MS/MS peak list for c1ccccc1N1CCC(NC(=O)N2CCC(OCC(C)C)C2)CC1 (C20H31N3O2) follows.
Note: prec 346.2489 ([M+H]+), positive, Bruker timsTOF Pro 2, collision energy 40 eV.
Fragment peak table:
- +++ (over 30%): 160.113 [C11H14N+], 203.119 [C12H15N2O+]
- ++ (5 to 30%): 158.097 [C11H12N+], 132.081 [C9H10N+], 144.139 [C8H18NO+], 70.065 [C4H8N+], 106.066 [C7H8N+]
- + (up to 5%): 170.119 [C9H16NO2+], 114.056 [C5H8NO2+], 118.065 [C8H8N+], 104.051 [C7H6N+], 86.024
